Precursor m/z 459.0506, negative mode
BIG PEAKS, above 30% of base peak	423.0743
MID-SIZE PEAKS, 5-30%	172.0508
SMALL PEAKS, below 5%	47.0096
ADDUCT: [M+Cl]-
NEUTRAL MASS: 424.0817
CANDIDATE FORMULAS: C18H15F3N4O3S (-1.2 ppm), C20H13FN4O6 (-1.7 ppm), C15H22ClN2O8P (+2.3 ppm), C20H16ClF3N2O3 (+2.5 ppm), C13H13FN10O4S (-3.3 ppm); 142 CHNOPSFCl formulas within 5 ppm
FORMULA: C18H15F3N4O3S
FRAGMENTS: 423.0743 C18H14F3N4O3S-
NEUTRAL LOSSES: ClH (hydrogen chloride) to 423.0743
SMILES: O=S(=O)(NCCn1ccn2nc(-c3ccco3)cc12)c1ccc(C(F)(F)F)cc1
INSTRUMENT: Orbitrap ID-X
COLLISION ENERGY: NCE 20%
